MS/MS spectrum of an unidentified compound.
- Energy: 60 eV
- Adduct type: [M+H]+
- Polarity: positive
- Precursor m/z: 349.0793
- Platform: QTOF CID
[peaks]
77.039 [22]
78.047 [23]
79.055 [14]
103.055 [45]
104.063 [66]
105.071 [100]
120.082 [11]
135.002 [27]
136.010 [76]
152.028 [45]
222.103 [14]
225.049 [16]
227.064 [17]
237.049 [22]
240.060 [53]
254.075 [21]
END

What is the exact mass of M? 348.0715. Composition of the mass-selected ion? C15H17N4O2S2+. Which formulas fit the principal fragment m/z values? 240.060 C13H10N3S+; 152.028 C6H6N3S+; 136.010 C6H4N2S+; 135.002 C6H3N2S+; 105.071 C8H9+; 104.063 C8H8+; 103.055 C8H7+; 78.047 C6H6+. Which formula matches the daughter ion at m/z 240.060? C13H10N3S+. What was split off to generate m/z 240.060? C2H7NO2S. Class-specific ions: 77.039 = phenyl. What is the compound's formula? C15H16N4O2S2. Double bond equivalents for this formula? 10. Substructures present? aniline nitrogen; sulfonamide; benzene ring; thiophene; pyrimidine. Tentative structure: CNS(=O)(=O)Cc1ccccc1CNc1ncnc2ccsc12.
